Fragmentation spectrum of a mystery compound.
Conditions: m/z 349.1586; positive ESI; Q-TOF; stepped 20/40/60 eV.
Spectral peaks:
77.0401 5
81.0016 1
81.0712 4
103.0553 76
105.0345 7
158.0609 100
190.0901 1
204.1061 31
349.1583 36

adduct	[M+H]+
neutral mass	348.1508
precursor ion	C18H25N2O3S+
fragments	204.1061 C9H18NO2S+; 158.0609 C10H8NO+; 81.0712 C6H9+; 77.0401 C6H5+
diagnostic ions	77.0401 = phenyl
formula	C18H24N2O3S
rdbe	8
groups	tertiary amine, benzene ring
smiles	CN(Cc1ncc(-c2ccccc2)o1)C1CCCCC1S(C)(=O)=O
